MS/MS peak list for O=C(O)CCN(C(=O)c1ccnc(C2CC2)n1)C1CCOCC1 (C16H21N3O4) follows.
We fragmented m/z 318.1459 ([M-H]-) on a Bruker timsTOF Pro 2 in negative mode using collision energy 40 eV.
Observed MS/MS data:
strong (>30%): 119.062 [C7H7N2-] 246.125 [C13H16N3O2-]
medium (5-30%): 91.030 [C5H3N2-]
weak (<5%): 133.077
